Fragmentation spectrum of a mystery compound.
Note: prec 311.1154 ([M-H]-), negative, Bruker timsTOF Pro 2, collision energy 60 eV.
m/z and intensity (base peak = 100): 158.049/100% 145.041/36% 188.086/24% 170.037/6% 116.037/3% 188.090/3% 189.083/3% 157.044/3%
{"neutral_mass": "312.1222", "formula": "C16H16N4O3", "groups": "urea, benzene ring, furan, pyrimidine", "smiles": "c1(CN(C)C(=O)NCc2ccco2)nc2ccccc2c(=O)[nH]1"}
